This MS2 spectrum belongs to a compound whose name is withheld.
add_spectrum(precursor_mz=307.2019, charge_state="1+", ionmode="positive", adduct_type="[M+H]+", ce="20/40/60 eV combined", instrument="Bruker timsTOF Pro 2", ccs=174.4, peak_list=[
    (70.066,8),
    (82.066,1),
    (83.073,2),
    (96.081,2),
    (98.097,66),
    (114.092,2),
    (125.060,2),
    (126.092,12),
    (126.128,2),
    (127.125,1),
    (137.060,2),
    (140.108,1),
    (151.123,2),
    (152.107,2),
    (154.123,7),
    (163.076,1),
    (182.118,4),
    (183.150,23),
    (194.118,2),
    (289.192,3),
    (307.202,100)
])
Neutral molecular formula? C17H26N2O3
Give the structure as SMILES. COc1cccc(OC(C)CNC(=O)C2(C)CCCNC2)c1
